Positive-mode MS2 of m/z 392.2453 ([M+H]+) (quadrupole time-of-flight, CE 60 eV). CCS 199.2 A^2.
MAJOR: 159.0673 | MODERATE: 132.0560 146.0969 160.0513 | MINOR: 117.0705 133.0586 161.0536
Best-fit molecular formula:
C23H29N5O
Structure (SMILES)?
Cn1cnc2c(C(=O)NC(CN3CCc4ccccc4C3)C(C)(C)C)ccnc21
